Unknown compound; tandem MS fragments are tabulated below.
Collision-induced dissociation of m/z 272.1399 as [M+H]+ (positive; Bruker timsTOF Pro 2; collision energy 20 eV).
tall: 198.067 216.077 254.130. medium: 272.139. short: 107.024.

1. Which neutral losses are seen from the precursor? H2O (water) to 254.130, C4H8 (butene) to 216.077
2. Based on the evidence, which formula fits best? C15H17N3O2
3. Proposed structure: CC(C)(C)c1ccc(O)c(NC(=O)c2cnccn2)c1
4. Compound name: N-(5-tert-butyl-2-hydroxyphenyl)pyrazine-2-carboxamide
